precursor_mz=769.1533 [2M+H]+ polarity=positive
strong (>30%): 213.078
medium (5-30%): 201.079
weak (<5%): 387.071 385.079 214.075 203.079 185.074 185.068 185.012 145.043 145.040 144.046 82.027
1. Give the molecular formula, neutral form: C17H13ClN6O3
2. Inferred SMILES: Cn1c(=O)c2ccccc2n2c(CNc3ccc(Cl)c([N+](=O)[O-])c3)nnc12
3. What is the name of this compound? 1-{[(4-chloro-3-nitrophenyl)amino]methyl}-4-methyl-4H,5H-[1,2,4]triazolo[4,3-a]quinazolin-5-one
4. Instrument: Bruker timsTOF Pro 2
5. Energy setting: 60 eV
6. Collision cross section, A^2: 244.9
